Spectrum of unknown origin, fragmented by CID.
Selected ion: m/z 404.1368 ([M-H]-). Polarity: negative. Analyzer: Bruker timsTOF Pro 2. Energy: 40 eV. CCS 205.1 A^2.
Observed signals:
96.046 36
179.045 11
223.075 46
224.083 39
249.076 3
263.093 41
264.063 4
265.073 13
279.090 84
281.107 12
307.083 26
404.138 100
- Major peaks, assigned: 307.083 C16H11N4O3-; 279.090 C15H11N4O2-; 263.093 C15H11N4O-; 224.083 C13H10N3O-; 96.046 C5H6NO-
- Suggest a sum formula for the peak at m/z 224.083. C13H10N3O-
- m/z 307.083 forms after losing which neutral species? C5H7NO
- MolecularFormula: C21H19N5O4
- Equivalents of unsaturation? 15
- Functional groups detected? amide; benzene ring; pyridine; furan; imidazole
- Annotated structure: Cn1c(=O)[nH]c2ncc(-c3cccc(C(=O)NCC(=O)NCc4ccco4)c3)cc21
